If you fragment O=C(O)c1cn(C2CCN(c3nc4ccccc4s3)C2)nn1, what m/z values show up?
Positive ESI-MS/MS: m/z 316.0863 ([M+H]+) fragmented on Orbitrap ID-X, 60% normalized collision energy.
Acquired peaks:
+++ (> 30 %): 163.033 [C8H7N2S+], 136.022 [C7H6NS+], 109.011
++ (5–30 %): 188.040 [C10H8N2S+], 187.033 [C10H7N2S+], 186.037 [C11H8NS+], 179.028, 176.053 [C10H10NS+], 175.033 [C9H7N2S+], 174.038 [C10H8NS+], 169.076, 161.030 [C9H7NS+], 152.017, 151.033 [C7H7N2S+], 150.025 [C7H6N2S+], 148.022 [C8H6NS+], 134.006 [C7H4NS+], 124.022, 68.049 [C4H6N+], 53.039 [C4H5+]
